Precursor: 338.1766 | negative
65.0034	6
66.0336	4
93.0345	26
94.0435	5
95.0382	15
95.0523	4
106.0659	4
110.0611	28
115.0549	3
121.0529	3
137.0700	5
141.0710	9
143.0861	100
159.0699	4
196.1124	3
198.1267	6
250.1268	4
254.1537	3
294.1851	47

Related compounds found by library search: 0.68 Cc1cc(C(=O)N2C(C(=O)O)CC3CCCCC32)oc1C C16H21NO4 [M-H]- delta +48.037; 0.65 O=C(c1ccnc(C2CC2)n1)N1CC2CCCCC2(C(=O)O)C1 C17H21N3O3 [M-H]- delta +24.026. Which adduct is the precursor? [M-H]-. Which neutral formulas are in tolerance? C14H31ClN3O2P (-1.1 ppm), C21H25NO3 (+1.3 ppm), C16H28F3NOS (-1.5 ppm); 33 CHNOPSFCl formulas within 10 ppm. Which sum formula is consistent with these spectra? C21H25NO3. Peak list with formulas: 294.1851 C20H24NO-, 143.0861 C11H11-, 110.0611 C6H8NO-, 95.0382 C5H5NO-, 93.0345 C6H5O-. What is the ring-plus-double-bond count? 10. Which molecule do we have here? 5-(1-{3,4-dihydro-1H-spiro[naphthalene-2,4'-piperidin]-1'-yl}ethyl)furan-2-carboxylic acid. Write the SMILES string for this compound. CC(c1ccc(C(=O)O)o1)N1CCC2(CCc3ccccc3C2)CC1. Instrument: Bruker timsTOF Pro 2. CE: 60 eV. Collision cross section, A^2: 187.6.
